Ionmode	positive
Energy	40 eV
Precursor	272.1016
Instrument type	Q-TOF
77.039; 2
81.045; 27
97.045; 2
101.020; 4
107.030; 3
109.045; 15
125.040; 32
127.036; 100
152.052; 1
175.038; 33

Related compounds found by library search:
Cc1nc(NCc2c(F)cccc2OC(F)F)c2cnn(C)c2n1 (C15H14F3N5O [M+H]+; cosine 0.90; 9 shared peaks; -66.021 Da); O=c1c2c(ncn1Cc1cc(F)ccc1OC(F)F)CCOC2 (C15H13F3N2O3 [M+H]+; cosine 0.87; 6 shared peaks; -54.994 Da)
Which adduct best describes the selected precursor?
[M+H]+
Based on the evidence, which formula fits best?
C12H12F3N3O
Characteristic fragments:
109.045 = fluorobenzyl
rdbe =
7
Structure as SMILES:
Fc1cccc(OC(F)F)c1CNCc1cc[nH]n1
